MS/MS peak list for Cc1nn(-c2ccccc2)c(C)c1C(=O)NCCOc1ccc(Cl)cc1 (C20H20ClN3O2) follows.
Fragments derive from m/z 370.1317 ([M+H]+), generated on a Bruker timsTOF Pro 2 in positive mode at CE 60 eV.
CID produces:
mz <- c(199.088, 185.108, 172.099, 171.092, 144.081, 130.066, 118.065, 117.058)
intensity <- c(81, 73, 50, 100, 82, 88, 46, 51)
